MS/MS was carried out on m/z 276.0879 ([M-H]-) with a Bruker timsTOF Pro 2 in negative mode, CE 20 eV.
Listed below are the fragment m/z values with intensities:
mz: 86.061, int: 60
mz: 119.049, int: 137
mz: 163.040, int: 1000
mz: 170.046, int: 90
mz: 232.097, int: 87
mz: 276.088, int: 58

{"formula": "C14H15NO5", "groups": "carboxylic acid, amide, benzene ring, morpholine", "smiles": "OC(=O)C1COCCN1C(=O)C1Cc2ccccc2O1"}
